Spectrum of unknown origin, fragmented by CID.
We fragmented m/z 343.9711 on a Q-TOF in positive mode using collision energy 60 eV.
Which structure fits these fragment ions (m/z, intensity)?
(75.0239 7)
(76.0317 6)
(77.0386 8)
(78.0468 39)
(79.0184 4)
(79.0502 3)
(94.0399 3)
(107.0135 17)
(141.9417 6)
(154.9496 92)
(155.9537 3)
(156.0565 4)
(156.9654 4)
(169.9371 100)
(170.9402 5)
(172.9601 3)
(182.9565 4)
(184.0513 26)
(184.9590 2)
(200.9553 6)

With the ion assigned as [M+H]+, the free molecule has mass 343.9711 - 1.0073 = 342.9638.
Elemental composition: C11H10BrN3O3S, +3.5 ppm, RDBE 8.
So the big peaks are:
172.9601 C6H6BrO+, loss of C5H5N3O2S
156.9654 C6H6Br+, loss of C5H5N3O3S
154.9496 C6H4Br+, loss of C5H7N3O3S
141.9417 C5H3Br+, loss of C6H8N3O3S
94.0399 C4H4N3+, loss of C7H7BrO3S
78.0468 C6H6+, loss of C5H5BrN3O3S
77.0386 C6H5+, loss of C5H6BrN3O3S; phenyl
76.0317 C6H4+, loss of C5H7BrN3O3S
75.0239 C6H3+, loss of C5H8BrN3O3S
In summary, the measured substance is COc1ccc(S(=O)(=O)Nc2ncccn2)cc1Br, of composition C11H10BrN3O3S.
